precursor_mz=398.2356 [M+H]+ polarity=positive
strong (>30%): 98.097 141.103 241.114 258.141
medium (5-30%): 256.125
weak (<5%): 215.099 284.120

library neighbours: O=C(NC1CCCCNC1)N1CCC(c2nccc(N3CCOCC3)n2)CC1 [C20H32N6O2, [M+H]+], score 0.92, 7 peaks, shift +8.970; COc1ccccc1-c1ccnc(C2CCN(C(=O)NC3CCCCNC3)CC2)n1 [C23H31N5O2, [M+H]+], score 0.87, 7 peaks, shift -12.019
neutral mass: 397.2278
formula: C22H28FN5O
fragments: 284.120 C16H15FN3O+, 258.141 C15H17FN3+, 256.125 C15H15FN3+, 241.114 C15H14FN2+, 141.103 C7H13N2O+, 98.097 C6H12N+
groups: secondary amine, urea, benzene ring, piperidine, pyrimidine, aryl fluoride
smiles: O=C(NC1CCCCNC1)N1CCC(c2nccc(-c3ccc(F)cc3)n2)CC1
instrument: Bruker timsTOF Pro 2
collision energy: 40 eV
ccs: 201.8
